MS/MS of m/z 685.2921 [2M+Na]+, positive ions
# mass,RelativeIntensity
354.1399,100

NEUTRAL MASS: 331.1508
FORMULA: C15H20F3N3O2
INSTRUMENT: Bruker timsTOF Pro 2
COLLISION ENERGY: 40 eV
CCS: 264.0
